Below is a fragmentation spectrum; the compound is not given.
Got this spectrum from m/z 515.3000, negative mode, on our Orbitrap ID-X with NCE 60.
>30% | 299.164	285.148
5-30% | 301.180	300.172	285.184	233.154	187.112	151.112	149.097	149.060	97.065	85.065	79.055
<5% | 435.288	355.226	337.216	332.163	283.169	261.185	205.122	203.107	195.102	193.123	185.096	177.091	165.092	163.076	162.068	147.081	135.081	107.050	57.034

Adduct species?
[M-H]-
So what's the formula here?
C30H44O7
What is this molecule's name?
Ganoderic acid A
Best-matching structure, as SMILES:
CC(CC(=O)CC(C)C1CC(O)C2(C)C3=C(C(=O)CC12C)C1(C)CCC(=O)C(C)(C)C1CC3O)C(=O)O
